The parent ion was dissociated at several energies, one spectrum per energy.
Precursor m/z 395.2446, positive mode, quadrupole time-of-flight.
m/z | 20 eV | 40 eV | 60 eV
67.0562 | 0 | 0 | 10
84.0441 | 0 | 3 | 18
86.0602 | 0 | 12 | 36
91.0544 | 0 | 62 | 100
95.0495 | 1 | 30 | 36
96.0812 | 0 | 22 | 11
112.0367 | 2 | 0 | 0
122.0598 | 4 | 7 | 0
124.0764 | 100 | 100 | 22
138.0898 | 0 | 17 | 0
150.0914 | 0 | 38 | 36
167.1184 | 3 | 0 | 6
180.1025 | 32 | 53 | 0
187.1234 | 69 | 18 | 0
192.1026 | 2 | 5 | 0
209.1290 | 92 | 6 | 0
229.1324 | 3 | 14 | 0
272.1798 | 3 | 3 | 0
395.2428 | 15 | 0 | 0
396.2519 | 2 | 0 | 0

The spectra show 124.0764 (C7H10NO+) as the strongest signal at low energy, with 91.0544 (C7H7+) taking its place at high energy.
- Which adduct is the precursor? [M+H]+
- Fragmentation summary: 209.1290 C11H17N2O2+, 187.1234 C12H15N2+, 180.1025 C10H14NO2+, 150.0914 C9H12NO+, 124.0764 C7H10NO+, 96.0812 C6H10N+, 95.0495 C6H7O+, 91.0544 C7H7+
- Formula: C23H30N4O2
- Structure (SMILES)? Cc1nn(Cc2ccccc2)c(C)c1C1COCCN1C(=O)C=C1CCNCC1
